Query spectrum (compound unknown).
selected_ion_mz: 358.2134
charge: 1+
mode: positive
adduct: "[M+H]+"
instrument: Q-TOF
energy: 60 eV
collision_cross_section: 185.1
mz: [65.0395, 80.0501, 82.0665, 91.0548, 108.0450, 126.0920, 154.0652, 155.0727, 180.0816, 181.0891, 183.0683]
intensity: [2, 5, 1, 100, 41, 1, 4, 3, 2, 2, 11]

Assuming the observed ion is [M+H]+, M is 358.2134 - 1.0073 = 357.2061 Da.
Accurate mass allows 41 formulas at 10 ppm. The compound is C20H27N3O3 (+2.5 ppm, 9 rings plus double bonds).
Proposed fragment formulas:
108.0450 C6H6NO+, loss of C14H22N2O2
91.0548 C7H7+, loss of C13H21N3O3; benzyl/tropylium
80.0501 C5H6N+, loss of C15H22N2O3
Rough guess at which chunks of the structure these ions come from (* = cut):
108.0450 *C(=O)c1c[nH]c(C)c1
91.0548 *Cc1ccccc1
80.0501 *c1c[nH]c(C)c1
What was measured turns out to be Cc1cc(C(=O)NCC2(CO)COCC(C)N2Cc2ccccc2)c[nH]1, i.e. C20H27N3O3.
